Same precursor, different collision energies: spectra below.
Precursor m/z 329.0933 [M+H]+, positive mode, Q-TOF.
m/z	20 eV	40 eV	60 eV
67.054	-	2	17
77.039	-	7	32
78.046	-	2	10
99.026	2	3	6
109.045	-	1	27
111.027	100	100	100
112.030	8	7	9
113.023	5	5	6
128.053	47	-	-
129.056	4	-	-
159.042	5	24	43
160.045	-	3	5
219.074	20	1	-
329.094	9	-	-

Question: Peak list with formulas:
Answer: 219.074 C9H10F3N2O+; 159.042 C8H6F3+; 128.053 C6H10NS+; 111.027 C6H7S+; 109.045 C7H6F+; 77.039 C6H5+
Question: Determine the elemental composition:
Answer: C15H15F3N2OS
Question: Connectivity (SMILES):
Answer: C(=O)(NCCc1cccs1)NCc1ccc(C(F)(F)F)cc1
